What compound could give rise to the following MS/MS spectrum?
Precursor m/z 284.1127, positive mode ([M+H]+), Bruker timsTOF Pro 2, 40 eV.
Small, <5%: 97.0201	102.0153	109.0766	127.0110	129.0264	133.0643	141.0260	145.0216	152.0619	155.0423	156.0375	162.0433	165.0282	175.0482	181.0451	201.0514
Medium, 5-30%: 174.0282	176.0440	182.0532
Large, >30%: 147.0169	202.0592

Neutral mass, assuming [M+H]+: 284.1127 - 1.0073 = 283.1054 Da.
10 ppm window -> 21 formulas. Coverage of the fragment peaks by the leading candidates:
C9H13F4N5O -0.7 ppm, 42%
C7H18FN7S2 +1.8 ppm, 92%
C12H12F3N5 +3.3 ppm, 95%
Scoring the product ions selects C12H12F3N5 (mass error +3.3 ppm, RDBE 8).
Product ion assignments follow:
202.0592 C8H7F3N3+, loss of C4H6N2
182.0532 C8H6F2N3+, loss of C4H7FN2
176.0440 C6H5F3N3+, loss of C6H8N2
174.0282 C6H3F3N3+, loss of C6H10N2
147.0169 C5H2F3N2+, loss of C7H11N3
This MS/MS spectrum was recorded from Cc1cnn(C2CN(c3nccc(C(F)(F)F)n3)C2)c1, which has the formula C12H12F3N5.
